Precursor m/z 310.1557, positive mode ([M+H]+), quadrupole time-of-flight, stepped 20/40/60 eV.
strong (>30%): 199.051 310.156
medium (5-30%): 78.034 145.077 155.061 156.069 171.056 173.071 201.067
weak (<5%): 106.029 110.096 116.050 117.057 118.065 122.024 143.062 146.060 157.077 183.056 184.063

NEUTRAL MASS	309.1477
PRECURSOR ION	C18H20N3O2+
FRAGMENTS	201.067 C11H9N2O2+, 199.051 C11H7N2O2+, 173.071 C10H9N2O+, 171.056 C10H7N2O+, 156.069 C10H8N2+, 155.061 C10H7N2+, 145.077 C9H9N2+, 78.034 C5H4N+
FORMULA	C18H19N3O2
RDBE	11
GROUPS	amide; pyridine; pyrrolidine
SMILES	c1(C(=O)N2CC3CCCC3C2)cccnc1Oc1cccnc1
